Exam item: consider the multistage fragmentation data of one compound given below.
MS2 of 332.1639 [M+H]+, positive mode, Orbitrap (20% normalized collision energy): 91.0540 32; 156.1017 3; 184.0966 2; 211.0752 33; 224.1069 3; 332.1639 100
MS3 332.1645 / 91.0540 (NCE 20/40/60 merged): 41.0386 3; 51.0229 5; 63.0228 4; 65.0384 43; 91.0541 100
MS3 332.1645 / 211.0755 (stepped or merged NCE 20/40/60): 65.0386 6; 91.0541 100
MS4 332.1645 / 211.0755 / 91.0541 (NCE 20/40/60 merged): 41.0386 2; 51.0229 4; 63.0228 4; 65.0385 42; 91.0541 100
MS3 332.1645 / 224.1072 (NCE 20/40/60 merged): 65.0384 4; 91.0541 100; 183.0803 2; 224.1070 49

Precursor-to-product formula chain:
C22H22NO2+, minus C15H15NO2 gives C7H7+
C22H22NO2+, minus C8H11N gives C14H11O2+, minus C7H4O2 gives C7H7+
C22H22NO2+, minus C7H8O gives C15H14NO+
Formula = C22H21NO2
Smiles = CN(Cc1ccccc1)C(=O)c1ccc(OCc2ccccc2)cc1
